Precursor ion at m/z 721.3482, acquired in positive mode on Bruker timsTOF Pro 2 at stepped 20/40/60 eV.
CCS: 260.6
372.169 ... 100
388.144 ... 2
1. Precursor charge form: [2M+Na]+
2. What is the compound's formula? C21H23N3O2
3. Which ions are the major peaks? 372.169 C21H23N3NaO2+
4. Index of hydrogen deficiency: 12
